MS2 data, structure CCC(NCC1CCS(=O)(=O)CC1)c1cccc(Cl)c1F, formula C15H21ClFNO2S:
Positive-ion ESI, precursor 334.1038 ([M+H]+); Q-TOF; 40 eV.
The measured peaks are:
Mz <- c(81.0699, 143.0064, 147.0481, 164.0745)
I <- c(11, 100, 13, 5)
ann <- c("C6H9+", "C7H5ClF+", "C6H11O2S+", "C6H14NO2S+")
CCS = 175.5
